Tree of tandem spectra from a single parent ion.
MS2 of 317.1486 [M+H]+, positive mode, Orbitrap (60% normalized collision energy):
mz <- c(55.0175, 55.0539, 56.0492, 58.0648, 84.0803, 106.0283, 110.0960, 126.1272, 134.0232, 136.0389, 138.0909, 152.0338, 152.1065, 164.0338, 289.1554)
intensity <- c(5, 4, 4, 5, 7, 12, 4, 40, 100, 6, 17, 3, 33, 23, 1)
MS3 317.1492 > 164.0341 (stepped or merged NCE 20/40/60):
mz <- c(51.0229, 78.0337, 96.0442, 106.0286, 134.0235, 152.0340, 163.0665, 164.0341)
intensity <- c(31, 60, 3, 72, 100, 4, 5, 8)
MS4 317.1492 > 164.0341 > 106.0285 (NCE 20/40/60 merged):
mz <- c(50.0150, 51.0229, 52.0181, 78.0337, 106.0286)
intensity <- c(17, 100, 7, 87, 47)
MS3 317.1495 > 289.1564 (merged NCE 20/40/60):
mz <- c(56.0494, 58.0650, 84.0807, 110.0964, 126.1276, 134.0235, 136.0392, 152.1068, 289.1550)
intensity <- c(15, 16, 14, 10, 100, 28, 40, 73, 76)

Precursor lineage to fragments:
C17H21N2O4+ -(C9H15NO)-> C8H6NO3+ -(C2H2O2)-> C6H4NO+
C17H21N2O4+ -(CO)-> C16H21N2O3+
Formula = C17H20N2O4
Smiles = c1c(N2C(=O)CC(N3CCC(C)CC3)C2=O)ccc2c1OCO2
